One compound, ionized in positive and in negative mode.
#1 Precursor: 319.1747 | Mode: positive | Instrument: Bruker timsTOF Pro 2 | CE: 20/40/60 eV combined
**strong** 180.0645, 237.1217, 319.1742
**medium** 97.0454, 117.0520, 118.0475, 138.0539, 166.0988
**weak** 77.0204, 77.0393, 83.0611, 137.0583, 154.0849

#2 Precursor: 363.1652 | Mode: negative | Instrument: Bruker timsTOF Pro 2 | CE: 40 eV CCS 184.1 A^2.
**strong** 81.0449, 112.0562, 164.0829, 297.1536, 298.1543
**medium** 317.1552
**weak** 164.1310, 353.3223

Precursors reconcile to 318.1674 from 319.1747 as [M+H]+; 318.1670 from 363.1652 as [M+HCOO]-.
Formula: C14H21F3N4O
Fragments: from the [M+HCOO]- precursor, 297.1536 C14H19F2N4O-, 164.0829 C8H10N3O-, 112.0562 C6H7FN-, 81.0449 C4H5N2-
Smiles: Cc1nccn1CCCNC(=O)N1CCC(C(F)(F)F)CC1
